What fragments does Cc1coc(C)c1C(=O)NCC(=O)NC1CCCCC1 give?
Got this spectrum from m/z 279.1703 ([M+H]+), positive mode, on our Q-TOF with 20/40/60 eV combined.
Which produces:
msms:
  83.086: 3  # C6H11+
  100.112: 13  # C6H14N+
  123.044: 100  # C7H7O2+
  180.066: 10  # C9H10NO3+
Ion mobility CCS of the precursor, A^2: 240.7
